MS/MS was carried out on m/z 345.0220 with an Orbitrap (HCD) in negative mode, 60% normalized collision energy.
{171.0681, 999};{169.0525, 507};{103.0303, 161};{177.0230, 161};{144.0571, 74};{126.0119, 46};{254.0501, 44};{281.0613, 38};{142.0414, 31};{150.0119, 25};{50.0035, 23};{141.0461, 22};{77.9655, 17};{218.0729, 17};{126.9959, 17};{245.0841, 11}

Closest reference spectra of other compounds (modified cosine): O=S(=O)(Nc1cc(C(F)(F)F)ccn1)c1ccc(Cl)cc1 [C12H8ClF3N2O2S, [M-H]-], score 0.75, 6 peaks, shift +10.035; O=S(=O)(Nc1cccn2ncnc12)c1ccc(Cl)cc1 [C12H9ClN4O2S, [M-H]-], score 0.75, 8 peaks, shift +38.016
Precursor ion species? [M-H]-
Candidate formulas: C15H11ClN4O2S (+0.4 ppm), C10H14ClF2N2O5P (-1.2 ppm), C19H8FN2O2P (-4.2 ppm), C16H3F5N4 (+4.3 ppm); 73 CHNOPSFCl formulas within 5 ppm
Molecular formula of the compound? C15H11ClN4O2S
PRECURSOR_FORMULA: C15H10ClN4O2S-
Tentative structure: O=S(=O)(Nc1ccc(-c2cncnc2)cn1)c1cccc(Cl)c1
